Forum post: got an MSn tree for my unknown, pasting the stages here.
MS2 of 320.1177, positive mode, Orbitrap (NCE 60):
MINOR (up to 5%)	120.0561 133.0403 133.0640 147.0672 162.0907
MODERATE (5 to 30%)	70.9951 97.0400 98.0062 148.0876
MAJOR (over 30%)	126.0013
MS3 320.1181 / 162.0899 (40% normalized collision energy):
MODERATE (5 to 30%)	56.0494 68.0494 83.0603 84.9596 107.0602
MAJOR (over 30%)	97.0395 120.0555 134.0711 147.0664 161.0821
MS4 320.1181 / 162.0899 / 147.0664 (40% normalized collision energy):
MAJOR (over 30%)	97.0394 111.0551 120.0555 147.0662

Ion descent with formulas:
C14H18N5O2S+, minus C6H8NO2S gives C8H10N4+, minus CH3 gives C7H7N4+
adduct	[M+H]+
formula	C14H17N5O2S
smiles	COCc1ncsc1C(=O)N1CCN(c2cnccn2)CC1
